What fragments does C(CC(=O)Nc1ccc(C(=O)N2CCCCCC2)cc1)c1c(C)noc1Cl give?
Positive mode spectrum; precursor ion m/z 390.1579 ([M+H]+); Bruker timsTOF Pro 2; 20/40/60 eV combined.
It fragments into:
390.1588/100 "C20H25ClN3O3+" | 120.0446/42 "C7H6NO+" | 186.0553/22 "C11H8NO2+" | 291.0533/17 "C14H12ClN2O3+" | 158.0603/17 "C10H8NO+" | 326.1863/11 "C19H24N3O2+" | 146.0241/9 "C8H4NO2+" | 126.0914/9 "C7H12NO+" | 285.1594/8 | 121.0287/8 "C7H5O2+" |
92.0493/7 "C6H6N+" | 354.1809/7 "C20H24N3O3+"
Collision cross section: 186.1
